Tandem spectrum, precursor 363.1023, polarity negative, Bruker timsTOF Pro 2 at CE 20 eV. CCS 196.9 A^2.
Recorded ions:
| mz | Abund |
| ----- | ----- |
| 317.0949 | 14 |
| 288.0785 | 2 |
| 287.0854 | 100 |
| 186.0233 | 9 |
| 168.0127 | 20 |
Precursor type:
[M+HCOO]-
Mass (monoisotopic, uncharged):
318.1038
Proposed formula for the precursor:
C17H19N2O5S-
Loss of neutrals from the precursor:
CH2O2 (formic acid from the adduct) to 317.0949
Suggest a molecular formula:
C16H18N2O3S
Resolved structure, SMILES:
Cc1sc(=O)n(CC(=O)N2CC(CO)c3ccccc32)c1C
